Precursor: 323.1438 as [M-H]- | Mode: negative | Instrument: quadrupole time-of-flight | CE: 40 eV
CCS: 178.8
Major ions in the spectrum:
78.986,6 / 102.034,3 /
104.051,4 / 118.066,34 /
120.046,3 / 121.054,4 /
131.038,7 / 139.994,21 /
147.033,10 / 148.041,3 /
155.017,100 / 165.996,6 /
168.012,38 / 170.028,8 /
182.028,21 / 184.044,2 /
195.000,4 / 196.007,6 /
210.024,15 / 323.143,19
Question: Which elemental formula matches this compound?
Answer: C16H24N2O3S
Question: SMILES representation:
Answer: CC1CCCN(C(=O)CNc2ccc(S(C)(=O)=O)cc2)CC1
